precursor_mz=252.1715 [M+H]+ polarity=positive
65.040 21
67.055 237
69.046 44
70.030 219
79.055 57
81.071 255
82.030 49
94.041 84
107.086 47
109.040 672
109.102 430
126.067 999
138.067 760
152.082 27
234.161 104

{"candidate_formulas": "C10H22FN3O3 (-1.2 ppm), C11H26NO3P (-3.2 ppm), C13H21N3O2 (+3.4 ppm); 5 CHNOPSFCl formulas within 10 ppm", "formula": "C13H21N3O2", "rdbe": "5", "smiles": "COc1ccnc(NCC2(O)CCCC(C)C2)n1", "instrument": "Bruker timsTOF Pro 2", "collision_energy": "40 eV"}
